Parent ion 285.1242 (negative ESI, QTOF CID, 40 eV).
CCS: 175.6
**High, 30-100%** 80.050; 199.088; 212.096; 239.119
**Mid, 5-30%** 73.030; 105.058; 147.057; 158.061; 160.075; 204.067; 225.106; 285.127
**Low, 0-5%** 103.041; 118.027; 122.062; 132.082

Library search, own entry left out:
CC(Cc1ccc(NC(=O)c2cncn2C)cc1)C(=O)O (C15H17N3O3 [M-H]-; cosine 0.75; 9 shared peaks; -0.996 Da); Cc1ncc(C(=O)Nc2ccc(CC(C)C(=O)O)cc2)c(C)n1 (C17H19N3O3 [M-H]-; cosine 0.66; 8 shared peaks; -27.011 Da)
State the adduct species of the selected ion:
[M-H]-
MONOISOTOPIC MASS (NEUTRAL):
286.1317
Candidate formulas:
C16H18N2O3 (-0.9 ppm), C12H22F3O2P (+1.8 ppm), C8H20ClFN6O2 (-1.9 ppm), C11H18F4N2O2 (+3.6 ppm), C14H15FN6 (-9.6 ppm); 30 CHNOPSFCl formulas within 10 ppm
Candidate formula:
C16H18N2O3
What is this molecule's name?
2-methyl-3-[4-(1-methyl-1H-pyrrole-2-amido)phenyl]propanoic acid
Structure, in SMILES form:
CC(Cc1ccc(NC(=O)c2cccn2C)cc1)C(=O)O
